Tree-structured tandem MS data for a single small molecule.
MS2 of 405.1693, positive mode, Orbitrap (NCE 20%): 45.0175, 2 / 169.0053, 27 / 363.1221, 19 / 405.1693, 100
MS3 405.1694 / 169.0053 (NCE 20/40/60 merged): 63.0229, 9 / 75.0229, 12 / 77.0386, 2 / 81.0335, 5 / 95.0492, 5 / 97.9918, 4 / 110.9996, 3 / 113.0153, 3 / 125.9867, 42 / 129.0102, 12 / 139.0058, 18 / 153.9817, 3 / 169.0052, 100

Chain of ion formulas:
C20H26ClN4O3+, minus C12H20N4O gives C8H6ClO2+
Fragmented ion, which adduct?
[M+H]+
Elemental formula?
C20H25ClN4O3
2D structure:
CCCOc1cc(N2CCN(C(=O)c3cc(Cl)ccc3OC)CC2)nc(C)n1
